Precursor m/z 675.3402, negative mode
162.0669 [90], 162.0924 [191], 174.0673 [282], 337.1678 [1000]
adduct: [2M-H]-
formula: C19H22N4O2
precursor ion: C38H43N8O4-
smiles: Cc1nc2cc(=O)[nH]n2c(C)c1CNC(=O)C(C)Cc1ccccc1
name: N-({5,7-dimethyl-2-oxo-1H,2H-pyrazolo[1,5-a]pyrimidin-6-yl}methyl)-2-methyl-3-phenylpropanamide
instrument: Bruker timsTOF Pro 2
collision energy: stepped 20/40/60 eV
ccs: 255.6
